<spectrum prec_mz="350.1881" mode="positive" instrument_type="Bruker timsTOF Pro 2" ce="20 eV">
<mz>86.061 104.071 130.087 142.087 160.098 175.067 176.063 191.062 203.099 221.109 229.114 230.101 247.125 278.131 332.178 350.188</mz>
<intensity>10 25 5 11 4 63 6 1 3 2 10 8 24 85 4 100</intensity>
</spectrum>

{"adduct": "[M+H]+", "neutral_mass": "349.1802", "formula": "C18H24FN3O3", "rdbe": "8", "groups": "amide, aniline nitrogen, nitrile, benzene ring, morpholine, aryl fluoride", "smiles": "CN(C)C(=O)COCC1CN(c2ccc(F)cc2C#N)CC(C)(C)O1"}
